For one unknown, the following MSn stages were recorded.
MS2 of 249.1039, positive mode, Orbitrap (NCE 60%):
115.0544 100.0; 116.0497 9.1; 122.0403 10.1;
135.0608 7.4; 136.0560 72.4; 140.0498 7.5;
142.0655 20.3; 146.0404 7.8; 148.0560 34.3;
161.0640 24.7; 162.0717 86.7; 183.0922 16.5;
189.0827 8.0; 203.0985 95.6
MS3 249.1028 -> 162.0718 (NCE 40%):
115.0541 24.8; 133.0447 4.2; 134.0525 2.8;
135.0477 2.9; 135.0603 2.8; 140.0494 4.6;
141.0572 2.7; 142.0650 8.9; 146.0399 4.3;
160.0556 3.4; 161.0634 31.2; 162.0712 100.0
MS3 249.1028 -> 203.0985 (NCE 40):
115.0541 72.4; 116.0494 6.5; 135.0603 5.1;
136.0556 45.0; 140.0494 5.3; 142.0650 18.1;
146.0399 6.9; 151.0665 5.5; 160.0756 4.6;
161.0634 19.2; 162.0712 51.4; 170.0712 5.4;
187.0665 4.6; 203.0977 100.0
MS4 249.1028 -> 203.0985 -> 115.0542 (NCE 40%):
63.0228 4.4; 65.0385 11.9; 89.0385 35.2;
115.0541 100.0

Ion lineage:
C13H14FN2O2+ -(CH2O2)-> C12H12FN2+
1. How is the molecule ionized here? [M+H]+
2. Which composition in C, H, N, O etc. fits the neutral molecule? C13H13FN2O2
3. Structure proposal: Cc1nn(-c2ccccc2F)c(C)c1CC(=O)O
